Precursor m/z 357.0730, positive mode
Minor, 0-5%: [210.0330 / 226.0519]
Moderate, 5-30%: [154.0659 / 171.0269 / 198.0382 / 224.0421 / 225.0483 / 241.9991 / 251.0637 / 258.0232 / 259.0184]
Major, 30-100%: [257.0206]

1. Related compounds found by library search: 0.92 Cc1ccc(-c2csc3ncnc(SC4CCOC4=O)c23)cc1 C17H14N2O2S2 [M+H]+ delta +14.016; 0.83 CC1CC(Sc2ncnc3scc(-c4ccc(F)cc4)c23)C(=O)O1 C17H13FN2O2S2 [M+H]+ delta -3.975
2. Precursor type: [M+H]+
3. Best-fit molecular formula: C18H16N2O2S2
4. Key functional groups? lactone; thioether; benzene ring; thiophene; pyrimidine
5. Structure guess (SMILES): Cc1ccc(-c2csc3ncnc(SC4CC(C)OC4=O)c23)cc1
6. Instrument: Bruker timsTOF Pro 2
7. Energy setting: 60 eV
8. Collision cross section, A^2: 177.8
